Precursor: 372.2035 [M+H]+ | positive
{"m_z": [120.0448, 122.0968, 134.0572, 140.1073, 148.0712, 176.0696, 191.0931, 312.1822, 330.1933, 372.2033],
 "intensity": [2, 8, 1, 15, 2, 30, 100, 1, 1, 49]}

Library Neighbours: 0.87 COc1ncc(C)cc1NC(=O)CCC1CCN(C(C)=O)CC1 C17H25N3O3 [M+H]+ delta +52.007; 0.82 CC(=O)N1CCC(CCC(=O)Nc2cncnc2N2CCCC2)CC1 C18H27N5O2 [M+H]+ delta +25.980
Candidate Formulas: C10H27FN9O3P (+1.0 ppm), C18H33Cl2F2N (+1.1 ppm), C19H25N5O3 (+1.3 ppm), C13H27F2N5O5 (-4.9 ppm), C17H22FN9 (-5.4 ppm); 50 CHNOPSFCl formulas within 10 ppm
Formula: C19H25N5O3
Fragments: 191.0931 C9H11N4O+; 140.1073 C8H14NO+; 122.0968 C8H12N+
Smiles: C1CC(CCC(=O)Nc2nnc(-c3ccccc3OC)[nH]2)CCN1C(C)=O
Instrument: Bruker timsTOF Pro 2
Collision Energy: 20/40/60 eV combined
Ccs: 186.8
